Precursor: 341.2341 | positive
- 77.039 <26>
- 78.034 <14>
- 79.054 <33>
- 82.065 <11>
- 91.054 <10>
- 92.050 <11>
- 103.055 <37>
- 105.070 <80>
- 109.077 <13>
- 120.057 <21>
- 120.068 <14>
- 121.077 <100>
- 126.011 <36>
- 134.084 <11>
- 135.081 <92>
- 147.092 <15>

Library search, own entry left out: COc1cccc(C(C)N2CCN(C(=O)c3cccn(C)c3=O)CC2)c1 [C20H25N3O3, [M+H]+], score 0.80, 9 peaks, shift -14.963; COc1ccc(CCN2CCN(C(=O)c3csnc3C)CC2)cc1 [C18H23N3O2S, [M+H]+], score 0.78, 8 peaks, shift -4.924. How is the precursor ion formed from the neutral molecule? [M+H]+. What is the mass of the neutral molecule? 340.2263. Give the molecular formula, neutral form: C20H28N4O. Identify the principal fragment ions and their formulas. 135.081 C9H11O+; 121.077 C7H9N2+; 105.070 C8H9+; 103.055 C8H7+; 79.054 C6H7+. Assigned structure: COc1ccc(C(C)NCc2ccnc(N3CCN(C)CC3)c2)cc1. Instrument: Bruker timsTOF Pro 2. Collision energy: 60 eV. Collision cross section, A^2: 180.1.
